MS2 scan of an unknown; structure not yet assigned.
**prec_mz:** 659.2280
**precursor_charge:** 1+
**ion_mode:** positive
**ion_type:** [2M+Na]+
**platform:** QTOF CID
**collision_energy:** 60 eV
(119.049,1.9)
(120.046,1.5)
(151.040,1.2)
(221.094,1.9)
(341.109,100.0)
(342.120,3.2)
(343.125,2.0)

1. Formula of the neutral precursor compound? C14H17F3N2O3
2. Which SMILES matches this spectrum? O=C(c1ocnc1C1CC1)N1CCC(C(F)(F)F)C(CO)C1
